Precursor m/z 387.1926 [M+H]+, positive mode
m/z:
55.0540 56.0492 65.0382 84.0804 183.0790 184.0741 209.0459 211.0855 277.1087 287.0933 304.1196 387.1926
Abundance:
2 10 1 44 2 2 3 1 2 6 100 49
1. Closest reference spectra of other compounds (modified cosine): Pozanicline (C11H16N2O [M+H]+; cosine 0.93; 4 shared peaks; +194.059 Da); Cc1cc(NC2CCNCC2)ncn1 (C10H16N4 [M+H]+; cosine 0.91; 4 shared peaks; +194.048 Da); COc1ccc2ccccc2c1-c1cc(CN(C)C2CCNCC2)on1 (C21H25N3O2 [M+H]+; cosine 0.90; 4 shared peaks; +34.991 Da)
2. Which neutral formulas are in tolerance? C22H22N6O (-0.5 ppm), C14H24ClFN10 (-1.2 ppm), C12H31N6O4PS (-3.1 ppm); 42 CHNOPSFCl formulas within 5 ppm
3. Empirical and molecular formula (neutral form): C22H22N6O
4. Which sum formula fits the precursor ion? C22H23N6O+
5. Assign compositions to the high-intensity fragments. 304.1196 C17H14N5O+, 84.0804 C5H10N+, 56.0492 C3H6N+
6. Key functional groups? secondary amine, benzene ring, piperidine, pyrazole, pyrimidine
7. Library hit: Btk inhibitor 1
8. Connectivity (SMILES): Nc1ncnc2c1c(-c1ccc(Oc3ccccc3)cc1)nn2C1CCCNC1
9. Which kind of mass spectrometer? Orbitrap ID-X
10. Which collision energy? merged NCE 20/45/60
